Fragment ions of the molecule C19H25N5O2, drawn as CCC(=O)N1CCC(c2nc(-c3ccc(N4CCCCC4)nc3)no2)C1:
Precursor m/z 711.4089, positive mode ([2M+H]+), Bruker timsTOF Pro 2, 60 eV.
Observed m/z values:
msms = [(70.065,3),(98.060,21),(154.088,4),(201.114,5),(203.130,63),(300.182,4),(301.190,4),(356.209,100)]
Ion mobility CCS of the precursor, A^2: 257.7
